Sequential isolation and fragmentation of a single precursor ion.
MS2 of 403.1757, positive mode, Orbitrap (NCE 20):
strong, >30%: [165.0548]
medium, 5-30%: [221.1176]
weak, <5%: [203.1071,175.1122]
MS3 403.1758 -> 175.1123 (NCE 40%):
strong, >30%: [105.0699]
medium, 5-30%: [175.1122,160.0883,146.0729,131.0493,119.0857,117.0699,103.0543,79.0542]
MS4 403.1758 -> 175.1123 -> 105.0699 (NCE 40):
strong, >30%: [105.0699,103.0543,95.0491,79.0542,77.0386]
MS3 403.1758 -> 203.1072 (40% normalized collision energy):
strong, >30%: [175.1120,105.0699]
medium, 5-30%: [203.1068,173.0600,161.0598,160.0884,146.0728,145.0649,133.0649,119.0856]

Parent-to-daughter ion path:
C22H27O7+ -(C10H12O6)-> C12H15O+ -(C4H6O)-> C8H9+
C22H27O7+ -(C9H12O5)-> C13H15O2+
Q: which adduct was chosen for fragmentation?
[M+H]+
Which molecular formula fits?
C22H26O7
Class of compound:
Azaphilones
Structure, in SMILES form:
CCCC1=CC2=C(CO1)C(=O)C(C)(O)C(OC(=O)c1c(C)cc(OC)cc1O)C2
